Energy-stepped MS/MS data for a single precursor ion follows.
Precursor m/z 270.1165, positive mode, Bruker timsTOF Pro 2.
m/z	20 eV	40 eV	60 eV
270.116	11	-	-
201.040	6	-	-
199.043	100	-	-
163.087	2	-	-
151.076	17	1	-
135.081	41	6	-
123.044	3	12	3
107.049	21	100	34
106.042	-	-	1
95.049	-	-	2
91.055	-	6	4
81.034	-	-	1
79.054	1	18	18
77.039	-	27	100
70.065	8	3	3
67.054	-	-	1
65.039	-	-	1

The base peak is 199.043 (C9H11O3S+) when the collision energy is low and 77.039 (C6H5+) when it is high.
Q: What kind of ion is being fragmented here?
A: [M+H]+
Q: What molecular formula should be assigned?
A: C13H19NO3S
Q: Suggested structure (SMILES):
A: CCOc1cc(C)ccc1S(=O)(=O)N1CCCC1
Q: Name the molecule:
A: 1-(2-ethoxy-4-methylbenzenesulfonyl)pyrrolidine
